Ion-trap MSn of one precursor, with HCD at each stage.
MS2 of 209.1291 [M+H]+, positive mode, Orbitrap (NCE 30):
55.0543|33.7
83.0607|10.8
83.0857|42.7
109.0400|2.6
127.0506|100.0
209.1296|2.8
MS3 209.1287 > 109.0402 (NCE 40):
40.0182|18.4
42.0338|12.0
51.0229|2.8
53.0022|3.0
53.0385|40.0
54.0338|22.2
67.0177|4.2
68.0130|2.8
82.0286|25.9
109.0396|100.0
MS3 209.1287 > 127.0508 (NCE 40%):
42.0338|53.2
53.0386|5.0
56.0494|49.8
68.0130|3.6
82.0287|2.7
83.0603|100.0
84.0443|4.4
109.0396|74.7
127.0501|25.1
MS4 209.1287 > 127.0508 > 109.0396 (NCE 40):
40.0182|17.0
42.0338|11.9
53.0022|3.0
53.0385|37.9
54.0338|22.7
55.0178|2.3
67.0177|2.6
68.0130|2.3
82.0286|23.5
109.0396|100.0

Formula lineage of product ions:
C11H17N2O2+ -(C6H12O)-> C5H5N2O+
C11H17N2O2+ -(C6H10)-> C5H7N2O2+ -(H2O)-> C5H5N2O+
FORMULA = C11H16N2O2
SMILES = Cc1c(C(=O)O)cnn1C1CCCCC1
NAME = 1-cyclohexyl-5-methyl-1H-pyrazole-4-carboxylic acid
